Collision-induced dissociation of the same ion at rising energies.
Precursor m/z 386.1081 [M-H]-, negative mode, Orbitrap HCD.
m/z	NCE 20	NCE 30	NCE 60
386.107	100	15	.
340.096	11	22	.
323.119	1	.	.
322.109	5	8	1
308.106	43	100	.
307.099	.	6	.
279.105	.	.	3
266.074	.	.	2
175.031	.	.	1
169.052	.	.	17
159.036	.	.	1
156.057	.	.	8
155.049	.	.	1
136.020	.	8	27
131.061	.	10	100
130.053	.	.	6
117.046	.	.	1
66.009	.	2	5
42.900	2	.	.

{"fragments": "308.106 C17H13FN4O-; 169.052 C9H5N4-", "formula": "C18H18FN5O2S", "smiles": "COc1cc(F)ccc1-c1ncnc(Nc2cccc(CS(C)(=N)=O)c2)n1", "name": "Atuveciclib"}
